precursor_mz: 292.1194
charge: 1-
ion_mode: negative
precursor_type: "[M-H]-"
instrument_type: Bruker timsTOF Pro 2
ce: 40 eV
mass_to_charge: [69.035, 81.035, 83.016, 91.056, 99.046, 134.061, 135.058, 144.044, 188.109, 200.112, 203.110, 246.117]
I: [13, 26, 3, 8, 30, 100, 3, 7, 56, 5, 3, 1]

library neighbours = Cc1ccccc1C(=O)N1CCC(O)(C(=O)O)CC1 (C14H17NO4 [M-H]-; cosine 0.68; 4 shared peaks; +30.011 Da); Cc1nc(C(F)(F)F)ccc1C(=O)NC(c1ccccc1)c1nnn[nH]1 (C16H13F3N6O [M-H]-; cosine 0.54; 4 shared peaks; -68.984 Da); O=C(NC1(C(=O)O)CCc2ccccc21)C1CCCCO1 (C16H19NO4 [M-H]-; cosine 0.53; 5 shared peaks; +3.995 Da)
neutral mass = 293.1263
formula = C15H19NO5
precursor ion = C15H18NO5-
name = 3-({[3-(hydroxymethyl)oxolan-3-yl]methyl}carbamoyl)-2-methylbenzoic acid
smiles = Cc1c(C(=O)O)cccc1C(=O)NCC1(CO)CCOC1
